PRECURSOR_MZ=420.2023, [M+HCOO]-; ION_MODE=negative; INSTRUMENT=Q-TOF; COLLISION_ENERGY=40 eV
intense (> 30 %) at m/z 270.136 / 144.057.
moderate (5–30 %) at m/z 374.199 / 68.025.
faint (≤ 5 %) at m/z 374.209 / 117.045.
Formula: C22H25N5O
Fragments: 374.199 C22H24N5O-, 270.136 C14H16N5O-, 144.057 C8H6N3-, 68.025 C2H2N3-
Smiles: O=C(NCC1CCN(CCc2ccccc2)C1)c1cccc(-n2cncn2)c1
Name: N-{[1-(2-phenylethyl)pyrrolidin-3-yl]methyl}-3-(1H-1,2,4-triazol-1-yl)benzamide
